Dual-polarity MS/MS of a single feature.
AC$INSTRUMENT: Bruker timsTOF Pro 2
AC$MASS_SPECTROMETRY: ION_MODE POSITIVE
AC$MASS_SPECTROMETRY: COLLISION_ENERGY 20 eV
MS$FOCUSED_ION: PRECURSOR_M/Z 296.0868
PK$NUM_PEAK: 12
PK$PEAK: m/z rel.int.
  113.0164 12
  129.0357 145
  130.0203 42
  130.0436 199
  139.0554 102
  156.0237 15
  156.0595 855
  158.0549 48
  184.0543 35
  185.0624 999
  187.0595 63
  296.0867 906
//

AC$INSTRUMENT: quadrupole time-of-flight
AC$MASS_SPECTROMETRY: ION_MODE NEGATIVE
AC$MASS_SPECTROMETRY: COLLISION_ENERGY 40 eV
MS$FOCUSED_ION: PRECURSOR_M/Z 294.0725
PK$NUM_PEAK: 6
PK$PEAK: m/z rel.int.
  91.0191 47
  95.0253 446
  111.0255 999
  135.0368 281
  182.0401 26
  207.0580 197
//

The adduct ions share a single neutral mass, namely 295.0795 from 296.0868 as [M+H]+, 295.0798 from 294.0725 as [M-H]-.
formula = C13H14FN3O2S
fragments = from the [M-H]- precursor, 111.0255 C6H4FO-, 91.0191 C6H3O-
smiles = CCc1nnc(NC(=O)C(C)Oc2ccc(F)cc2)s1
